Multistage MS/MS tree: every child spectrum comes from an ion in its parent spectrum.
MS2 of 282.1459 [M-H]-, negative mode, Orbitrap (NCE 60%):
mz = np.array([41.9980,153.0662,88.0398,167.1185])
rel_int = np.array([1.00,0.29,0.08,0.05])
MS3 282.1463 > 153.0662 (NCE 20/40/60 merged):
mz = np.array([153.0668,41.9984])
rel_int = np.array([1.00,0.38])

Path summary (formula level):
C13H20N3O4- -(C6H11NO2)-> C7H9N2O2-
Question: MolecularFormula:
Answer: C13H21N3O4
Question: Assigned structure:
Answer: COCC(=O)NCCCN1C(=O)NC2(CCCC2)C1=O
